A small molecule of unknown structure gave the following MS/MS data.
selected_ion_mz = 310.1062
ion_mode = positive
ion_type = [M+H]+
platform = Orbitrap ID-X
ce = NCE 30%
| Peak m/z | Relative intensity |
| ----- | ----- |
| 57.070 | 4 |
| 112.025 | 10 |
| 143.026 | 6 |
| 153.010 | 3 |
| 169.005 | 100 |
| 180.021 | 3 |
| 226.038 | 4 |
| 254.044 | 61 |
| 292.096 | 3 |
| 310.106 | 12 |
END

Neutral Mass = 309.0993
Precursor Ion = C13H17ClN5O2+
Formula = C13H16ClN5O2
Rdbe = 8
Groups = amide, methoxy, benzene ring, aryl chloride
Smiles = CCCCn1nnc(NC(=O)c2ccc(OC)c(Cl)c2)n1
